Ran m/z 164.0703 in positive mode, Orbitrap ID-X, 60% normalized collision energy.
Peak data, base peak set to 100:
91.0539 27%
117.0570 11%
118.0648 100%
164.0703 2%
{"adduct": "[M+H]+", "neutral_mass": "163.0633", "precursor_ion": "C9H10NO2+", "fragments": "118.0648 C8H8N+; 117.0570 C8H7N+; 91.0539 C7H7+", "neutral_losses": "CH2O2 (formic acid (or H2O + CO)) to 118.0648", "formula": "C9H9NO2", "rdbe": "6", "groups": "carboxylic acid, pyridine", "smiles": "O=C(O)C1Cc2ccncc2C1"}
